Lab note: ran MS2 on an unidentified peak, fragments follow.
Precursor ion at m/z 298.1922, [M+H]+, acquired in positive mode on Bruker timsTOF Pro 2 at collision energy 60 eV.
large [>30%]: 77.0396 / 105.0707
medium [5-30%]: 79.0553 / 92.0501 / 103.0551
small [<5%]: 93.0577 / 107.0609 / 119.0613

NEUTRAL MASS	297.1841
DIAGNOSTIC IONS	77.0396 = phenyl
FORMULA	C18H23N3O
SMILES	N(C)(C)C(=O)CN(Cc1ccccn1)Cc1ccccc1C
